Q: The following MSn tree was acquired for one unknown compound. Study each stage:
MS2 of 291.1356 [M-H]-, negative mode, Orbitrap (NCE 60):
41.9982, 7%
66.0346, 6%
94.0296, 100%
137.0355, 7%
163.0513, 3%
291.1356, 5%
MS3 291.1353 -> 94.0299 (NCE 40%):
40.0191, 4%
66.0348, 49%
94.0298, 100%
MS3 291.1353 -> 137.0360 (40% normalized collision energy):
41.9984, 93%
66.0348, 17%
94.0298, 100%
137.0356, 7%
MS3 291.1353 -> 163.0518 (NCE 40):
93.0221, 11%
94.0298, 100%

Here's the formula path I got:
C15H19N2O4- -(C10H15NO3)-> C5H4NO-
C15H19N2O4- -(C9H14O2)-> C6H5N2O2-
C15H19N2O4- -(C7H12O2)-> C8H7N2O2-
formula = C15H20N2O4
smiles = O=C(NC1CCOC2(CCOCC2)C1)c1cncc(O)c1
